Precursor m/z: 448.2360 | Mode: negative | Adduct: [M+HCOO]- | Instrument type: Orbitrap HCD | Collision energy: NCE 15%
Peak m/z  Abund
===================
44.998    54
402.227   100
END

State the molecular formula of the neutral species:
C24H29N5O
Ring/double-bond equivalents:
13
Which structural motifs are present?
amide, tertiary amine, benzene ring, indole, imidazole
Structure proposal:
Cc1nc2cc(NC(=O)CCc3c[nH]c4ccccc34)ccc2n1CCCN(C)C
What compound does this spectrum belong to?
N-{1-[3-(dimethylamino)propyl]-2-methyl-1H-benzimidazol-5-yl}-3-(1H-indol-3-yl)propanamide
